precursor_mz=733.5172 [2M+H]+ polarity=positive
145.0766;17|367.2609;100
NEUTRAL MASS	366.2532
FORMULA	C21H30N6
FRAGMENTS	367.2609 C21H31N6+; 145.0766 C9H9N2+
GROUPS	tertiary amine; pyridine; piperidine; imidazole; pyrazole
SMILES	Cc1ccn2c(CN(C)CC3CCCN(C)C3c3cnn(C)c3)cnc2c1
INSTRUMENT	Bruker timsTOF Pro 2
COLLISION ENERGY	20 eV
